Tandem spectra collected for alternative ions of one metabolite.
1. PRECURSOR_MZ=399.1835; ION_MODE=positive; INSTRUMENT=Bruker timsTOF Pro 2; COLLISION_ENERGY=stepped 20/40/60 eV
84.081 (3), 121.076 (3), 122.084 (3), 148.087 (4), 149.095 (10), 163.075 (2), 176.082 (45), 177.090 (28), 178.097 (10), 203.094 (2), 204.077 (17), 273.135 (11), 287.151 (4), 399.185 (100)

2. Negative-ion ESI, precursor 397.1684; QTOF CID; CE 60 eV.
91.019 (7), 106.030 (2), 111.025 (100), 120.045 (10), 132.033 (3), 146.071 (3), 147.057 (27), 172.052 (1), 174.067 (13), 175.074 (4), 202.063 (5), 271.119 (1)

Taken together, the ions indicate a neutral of 398.1762 from 399.1835 as [M+H]+, 398.1757 from 397.1684 as [M-H]-.
Question: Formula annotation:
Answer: C21H23FN4O3
Question: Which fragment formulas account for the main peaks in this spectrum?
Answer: from the [M-H]- precursor, 174.067 C9H8N3O-; 147.057 C8H7N2O-; 120.045 C7H6NO-; 111.025 C6H4FO-; 91.019 C6H3O-
Question: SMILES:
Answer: Cc1nc2cc(=O)[nH]n2c(C)c1CC(=O)N1CCC(Oc2ccc(F)cc2)CC1
